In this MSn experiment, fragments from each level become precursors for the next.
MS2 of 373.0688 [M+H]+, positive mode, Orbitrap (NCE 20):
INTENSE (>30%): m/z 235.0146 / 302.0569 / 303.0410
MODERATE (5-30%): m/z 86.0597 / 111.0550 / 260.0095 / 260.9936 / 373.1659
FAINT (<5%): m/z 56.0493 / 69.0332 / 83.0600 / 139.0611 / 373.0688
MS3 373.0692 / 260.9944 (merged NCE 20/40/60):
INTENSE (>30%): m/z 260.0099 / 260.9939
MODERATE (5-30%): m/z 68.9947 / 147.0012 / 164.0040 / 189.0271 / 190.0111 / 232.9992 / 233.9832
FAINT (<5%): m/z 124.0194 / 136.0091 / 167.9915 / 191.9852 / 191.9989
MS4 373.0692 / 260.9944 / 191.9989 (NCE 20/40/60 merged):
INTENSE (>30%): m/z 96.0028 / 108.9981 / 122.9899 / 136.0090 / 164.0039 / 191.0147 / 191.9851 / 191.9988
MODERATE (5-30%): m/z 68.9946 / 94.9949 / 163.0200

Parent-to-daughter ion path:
C13H12F3N6O2S+, minus C4H8N4 gives C9H4F3N2O2S+, minus CF3 gives C8H4N2O2S+
{"formula": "C13H11F3N6O2S", "smiles": "O=C(CCCn1cnnn1)Nc1nc2ccc(OC(F)(F)F)cc2s1"}
